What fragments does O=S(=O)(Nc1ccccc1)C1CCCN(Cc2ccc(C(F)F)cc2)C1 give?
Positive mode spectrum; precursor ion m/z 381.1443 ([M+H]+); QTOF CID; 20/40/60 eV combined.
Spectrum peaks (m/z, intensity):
m/z	84.081	91.055	101.039	121.045	141.052	224.125	234.110	381.145
I(rel)	0.14	0.33	0.04	0.03	1.00	0.09	0.05	0.69
assignment	C5H10N+	-	-	C8H6F+	C8H7F2+	C13H16F2N+	-	C19H23F2N2O2S+
CCS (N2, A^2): 190.5
